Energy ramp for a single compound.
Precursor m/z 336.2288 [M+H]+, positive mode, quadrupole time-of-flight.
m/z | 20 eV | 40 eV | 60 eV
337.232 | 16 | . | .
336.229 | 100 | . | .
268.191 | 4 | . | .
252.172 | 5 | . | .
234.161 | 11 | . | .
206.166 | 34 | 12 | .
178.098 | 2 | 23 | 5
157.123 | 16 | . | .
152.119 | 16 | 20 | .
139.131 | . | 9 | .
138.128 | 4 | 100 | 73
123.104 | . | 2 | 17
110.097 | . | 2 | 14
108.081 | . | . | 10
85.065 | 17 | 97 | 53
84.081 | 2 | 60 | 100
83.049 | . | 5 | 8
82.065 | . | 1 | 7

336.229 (C18H30N3O3+) dominates at low energy and 84.081 (C5H10N+) at high energy.
Identify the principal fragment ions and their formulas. 234.161 C13H20N3O+; 206.166 C12H20N3+; 178.098 C9H12N3O+; 157.123 C9H17O2+; 152.119 C8H14N3+; 138.128 C9H16N+; 123.104 C8H13N+; 110.097 C7H12N+. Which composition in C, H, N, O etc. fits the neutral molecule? C18H29N3O3. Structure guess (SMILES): CC(C)C(OCC1CCCO1)C(=O)N1CCCC(n2cccn2)C1.
